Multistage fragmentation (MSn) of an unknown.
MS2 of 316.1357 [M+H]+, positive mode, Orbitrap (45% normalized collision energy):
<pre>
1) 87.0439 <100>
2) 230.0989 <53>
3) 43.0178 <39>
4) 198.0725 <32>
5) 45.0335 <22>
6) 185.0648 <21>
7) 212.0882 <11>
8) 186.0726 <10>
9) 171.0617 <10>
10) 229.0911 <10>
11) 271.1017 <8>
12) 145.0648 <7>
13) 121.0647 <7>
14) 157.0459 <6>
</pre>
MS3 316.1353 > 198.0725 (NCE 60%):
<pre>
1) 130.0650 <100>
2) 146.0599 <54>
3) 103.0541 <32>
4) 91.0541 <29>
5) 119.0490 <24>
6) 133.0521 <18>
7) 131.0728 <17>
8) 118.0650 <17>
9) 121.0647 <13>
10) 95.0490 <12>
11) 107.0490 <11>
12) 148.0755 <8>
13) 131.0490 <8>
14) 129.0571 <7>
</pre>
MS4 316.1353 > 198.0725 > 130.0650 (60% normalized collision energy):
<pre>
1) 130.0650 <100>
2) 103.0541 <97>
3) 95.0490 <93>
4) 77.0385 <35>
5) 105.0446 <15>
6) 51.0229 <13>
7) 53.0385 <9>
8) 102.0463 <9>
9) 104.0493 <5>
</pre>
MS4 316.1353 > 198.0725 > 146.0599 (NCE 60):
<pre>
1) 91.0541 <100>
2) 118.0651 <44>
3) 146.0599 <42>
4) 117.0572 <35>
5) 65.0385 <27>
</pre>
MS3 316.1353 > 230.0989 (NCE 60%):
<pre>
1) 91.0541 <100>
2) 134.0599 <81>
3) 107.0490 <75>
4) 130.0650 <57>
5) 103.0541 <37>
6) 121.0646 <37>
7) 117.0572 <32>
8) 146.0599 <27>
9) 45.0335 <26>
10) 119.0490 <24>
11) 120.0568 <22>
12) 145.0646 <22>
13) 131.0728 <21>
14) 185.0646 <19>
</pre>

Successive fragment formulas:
C15H20F2NO4+ -(C5H10O3)-> C10H10F2NO+ -(CH2F2O)-> C9H8N+
C15H20F2NO4+ -(C5H10O3)-> C10H10F2NO+ -(CH2F2)-> C9H8NO+
C15H20F2NO4+ -(C4H6O2)-> C11H14F2NO2+
{"formula": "C15H19F2NO4", "smiles": "C1C(c2ccc(OC(F)F)cc2)OCCN1CCCC(=O)O"}
